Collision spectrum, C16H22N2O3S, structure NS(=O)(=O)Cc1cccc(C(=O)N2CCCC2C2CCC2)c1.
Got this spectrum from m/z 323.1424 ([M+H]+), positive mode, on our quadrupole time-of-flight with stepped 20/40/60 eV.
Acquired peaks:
{79.055, 2}
{89.040, 5}
{90.047, 12}
{91.055, 32}
{118.042, 13}
{119.050, 56}
{134.061, 4}
{198.023, 34}
{242.154, 12}
{323.144, 100}
